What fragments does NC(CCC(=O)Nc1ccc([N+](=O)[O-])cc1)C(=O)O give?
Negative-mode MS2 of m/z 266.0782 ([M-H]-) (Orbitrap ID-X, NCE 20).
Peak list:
```
    128.0346,93
    137.0350,100
    248.0666,3
    266.0782,22
```
